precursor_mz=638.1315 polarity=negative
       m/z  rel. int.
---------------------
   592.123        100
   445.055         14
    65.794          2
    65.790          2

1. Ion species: [M+HCOO]-
2. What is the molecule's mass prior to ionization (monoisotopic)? 593.1331
3. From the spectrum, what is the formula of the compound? C34H27NO5S2
4. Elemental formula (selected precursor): C35H28NO7S2-
5. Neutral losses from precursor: CH2O2 (formic acid from the adduct) to 592.123
6. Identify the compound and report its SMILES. COc1ccc(C(=O)c2ccccc2-c2ccc3c(c2)S(=O)(=O)Cc2cc(C(=O)NCc4ccc(C)cc4)sc2-3)cc1
7. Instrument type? Orbitrap ID-X
8. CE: NCE 15
